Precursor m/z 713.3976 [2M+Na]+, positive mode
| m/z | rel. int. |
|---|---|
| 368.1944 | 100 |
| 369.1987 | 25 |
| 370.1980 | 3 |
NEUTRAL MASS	345.2052
FORMULA	C19H27N3O3
FRAGMENTS	368.1944 C19H27N3NaO3+
INSTRUMENT	Bruker timsTOF Pro 2
COLLISION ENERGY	40 eV
CCS	269.6
